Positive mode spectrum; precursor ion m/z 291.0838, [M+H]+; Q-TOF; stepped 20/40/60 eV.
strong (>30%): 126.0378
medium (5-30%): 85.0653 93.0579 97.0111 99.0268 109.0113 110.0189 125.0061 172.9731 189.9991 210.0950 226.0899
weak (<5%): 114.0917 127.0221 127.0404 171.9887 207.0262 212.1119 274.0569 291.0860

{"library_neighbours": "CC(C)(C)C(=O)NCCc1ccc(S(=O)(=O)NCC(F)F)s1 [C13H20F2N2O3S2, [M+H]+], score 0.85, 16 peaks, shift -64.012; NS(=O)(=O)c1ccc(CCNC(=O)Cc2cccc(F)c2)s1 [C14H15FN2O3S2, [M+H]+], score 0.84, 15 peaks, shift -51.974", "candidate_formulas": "C11H18N2O3S2 (+2.2 ppm), C8H11FN6O5 (-3.4 ppm), C7H17F2N4O2PS (-4.4 ppm); 51 CHNOPSFCl formulas within 10 ppm", "formula": "C11H18N2O3S2", "fragments": "126.0378 C6H8NS+, 110.0189 C6H6S+, 99.0268 C5H7S+, 97.0111 C5H5S+, 93.0579 C6H7N+", "smiles": "CC(C)CC(=O)NCCc1ccc(S(N)(=O)=O)s1", "name": "3-methyl-N-[2-(5-sulfamoylthiophen-2-yl)ethyl]butanamide"}
